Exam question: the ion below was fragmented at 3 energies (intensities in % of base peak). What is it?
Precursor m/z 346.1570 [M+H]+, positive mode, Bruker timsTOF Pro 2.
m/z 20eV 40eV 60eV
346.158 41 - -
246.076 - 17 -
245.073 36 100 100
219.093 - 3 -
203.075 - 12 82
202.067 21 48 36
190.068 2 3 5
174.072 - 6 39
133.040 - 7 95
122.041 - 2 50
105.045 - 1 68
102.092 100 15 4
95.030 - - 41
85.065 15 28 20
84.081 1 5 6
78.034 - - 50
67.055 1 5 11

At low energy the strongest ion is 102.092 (C5H12NO+), but at high energy 245.073 (C13H10FN2O2+) outgrows it.
Peak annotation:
245.073 C13H10FN2O2+, 203.075 C12H10FNO+, 202.067 C12H9FNO+, 174.072 C11H9FN+, 105.045 C6H5N2+, 102.092 C5H12NO+, 95.030 C6H4F+, 85.065 C5H9O+
Formula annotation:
C18H20FN3O3
Molecular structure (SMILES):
O=C(NCc1ccc(Oc2ccc(F)cc2)nc1)NCC1CCCO1
Best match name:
1-{[6-(4-fluorophenoxy)pyridin-3-yl]methyl}-3-[(oxolan-2-yl)methyl]urea
